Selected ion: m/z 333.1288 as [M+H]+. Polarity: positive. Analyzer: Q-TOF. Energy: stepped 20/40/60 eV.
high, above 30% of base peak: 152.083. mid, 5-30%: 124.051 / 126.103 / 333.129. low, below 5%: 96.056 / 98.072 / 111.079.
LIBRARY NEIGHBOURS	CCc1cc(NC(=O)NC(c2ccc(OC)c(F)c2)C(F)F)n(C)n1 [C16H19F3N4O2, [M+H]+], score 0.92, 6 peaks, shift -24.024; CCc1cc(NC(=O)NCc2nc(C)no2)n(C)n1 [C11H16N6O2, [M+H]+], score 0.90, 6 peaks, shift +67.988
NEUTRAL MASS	332.1209
FORMULA	C12H15F3N6O2
SMILES	CCc1cc(NC(=O)NC(C)c2nc(C(F)(F)F)no2)n(C)n1
